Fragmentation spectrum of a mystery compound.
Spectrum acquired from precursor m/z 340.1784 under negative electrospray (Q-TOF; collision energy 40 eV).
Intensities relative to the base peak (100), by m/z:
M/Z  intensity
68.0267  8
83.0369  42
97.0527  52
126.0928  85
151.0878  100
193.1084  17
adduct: [M-H]-
formula: C18H23N5O2
smiles: CC(CC(=O)Nc1ncn(CC(=O)NCc2ccccc2)n1)C1CC1
